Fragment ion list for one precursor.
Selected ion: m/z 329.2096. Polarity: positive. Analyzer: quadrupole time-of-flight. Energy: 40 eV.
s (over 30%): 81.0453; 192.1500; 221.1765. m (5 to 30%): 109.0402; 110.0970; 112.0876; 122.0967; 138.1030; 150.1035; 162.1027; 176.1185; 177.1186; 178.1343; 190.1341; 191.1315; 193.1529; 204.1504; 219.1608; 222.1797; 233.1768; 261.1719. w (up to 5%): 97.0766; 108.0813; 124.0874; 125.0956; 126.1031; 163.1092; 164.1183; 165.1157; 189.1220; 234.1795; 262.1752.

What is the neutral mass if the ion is [M+H]+? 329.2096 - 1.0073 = 328.2023 Da.
Considering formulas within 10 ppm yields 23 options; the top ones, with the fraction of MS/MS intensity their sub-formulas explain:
C14H25FN6O2 +0.1 ppm, 94%
C15H29N4O2P -1.5 ppm, 89%
C16H29ClN4O -2.0 ppm, 74%
C17H24N6O +3.5 ppm, 92%
C14H28N6OS -6.7 ppm, 90%
Candidate C17H24N6O preferred (+3.5 ppm, RDBE 9); candidates such as C14H25FN6O2 achieve the same coverage only with more heteroatom kinds.
What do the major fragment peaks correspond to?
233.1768 C13H21N4+, loss of C4H4N2O
221.1765 C12H21N4+, loss of C5H4N2O
192.1500 C11H18N3+, loss of C6H7N3O
112.0876 C5H10N3+, loss of C12H15N3O
81.0453 C4H5N2+, loss of C13H20N4O
Portions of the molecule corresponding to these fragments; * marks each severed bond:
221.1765 *N1CC(c2nc(C(C)C)n[nH]2)C(C2CC2)C1
112.0876 *c1nc(C(C)C)n[nH]1
81.0453 *Cn1cccn1
Conclusion: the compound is CC(C)c1n[nH]c(C2CN(C(=O)Cn3cccn3)CC2C2CC2)n1, formula C17H24N6O.
